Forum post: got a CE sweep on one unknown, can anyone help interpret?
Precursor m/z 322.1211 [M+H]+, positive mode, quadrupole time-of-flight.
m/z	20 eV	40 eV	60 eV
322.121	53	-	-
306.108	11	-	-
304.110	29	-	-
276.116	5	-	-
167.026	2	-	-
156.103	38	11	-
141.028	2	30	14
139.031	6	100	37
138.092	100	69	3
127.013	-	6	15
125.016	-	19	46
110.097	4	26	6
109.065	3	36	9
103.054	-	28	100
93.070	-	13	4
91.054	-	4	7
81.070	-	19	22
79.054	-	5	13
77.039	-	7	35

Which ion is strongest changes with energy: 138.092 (C8H12NO+) at the low end, 103.054 (C8H7+) at the high end.
Q: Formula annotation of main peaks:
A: 304.110 C17H19ClNO2+, 156.103 C8H14NO2+, 139.031 C8H8Cl+, 138.092 C8H12NO+, 125.016 C7H6Cl+, 110.097 C7H12N+, 109.065 C7H9O+, 103.054 C8H7+
Q: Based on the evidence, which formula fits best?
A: C17H20ClNO3
Q: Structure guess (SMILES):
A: O=C(O)C1CC12CCN(C(=O)CCc1ccccc1Cl)CC2
